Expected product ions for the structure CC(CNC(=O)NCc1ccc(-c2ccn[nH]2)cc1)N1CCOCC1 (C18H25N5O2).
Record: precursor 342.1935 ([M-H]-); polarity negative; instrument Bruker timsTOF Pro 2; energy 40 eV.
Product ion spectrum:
strong (>30%): 172.088 [C10H10N3-]
medium (5-30%): 156.068 [C10H8N2-] 143.059 172.094
weak (<5%): 198.068 [C11H8N3O-] 299.188 [C17H23N4O-]
